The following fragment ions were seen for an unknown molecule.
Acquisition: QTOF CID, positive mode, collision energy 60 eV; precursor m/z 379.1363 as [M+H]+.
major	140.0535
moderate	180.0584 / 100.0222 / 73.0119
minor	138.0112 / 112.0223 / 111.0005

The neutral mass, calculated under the [M+H]+ assumption, is 379.1363 - 1.0073 = 378.1290 Da.
formula_candidates=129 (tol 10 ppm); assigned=C18H23ClN4OS; error=+2.4 ppm; rdbe=9
So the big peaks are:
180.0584 C8H10N3S+, loss of C10H14ClNO
140.0535 C7H10NS+, loss of C11H14ClN3O
138.0112 C7H5ClN+, loss of C11H19N3OS
100.0222 C4H6NS+, loss of C14H18ClN3O
Record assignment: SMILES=Cc1cnc(C(C)(C)NC(=O)NC2CCN(c3cccc(Cl)c3)C2)s1; formula=C18H23ClN4OS
